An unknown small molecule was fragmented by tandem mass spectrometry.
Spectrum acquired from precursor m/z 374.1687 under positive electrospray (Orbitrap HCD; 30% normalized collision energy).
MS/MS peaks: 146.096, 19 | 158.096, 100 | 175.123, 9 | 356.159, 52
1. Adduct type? [M+H]+
2. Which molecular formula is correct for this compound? C17H22F3N3O3
3. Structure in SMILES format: CC(C)(NC(=O)C(F)(F)F)C(=O)N1CCC(O)(Cc2ccccn2)CC1
